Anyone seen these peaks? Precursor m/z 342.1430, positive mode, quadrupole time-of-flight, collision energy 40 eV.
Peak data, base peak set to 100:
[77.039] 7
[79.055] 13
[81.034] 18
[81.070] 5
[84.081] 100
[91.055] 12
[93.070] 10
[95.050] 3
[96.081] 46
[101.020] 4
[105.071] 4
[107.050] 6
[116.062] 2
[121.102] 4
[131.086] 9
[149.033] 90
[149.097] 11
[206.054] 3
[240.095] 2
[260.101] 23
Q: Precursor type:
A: [M+H]+
Q: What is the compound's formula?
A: C16H18F3N3O2
Q: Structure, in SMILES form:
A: O=C(Cn1ccc(C(F)(F)F)n1)N1CCCCCC1c1ccco1
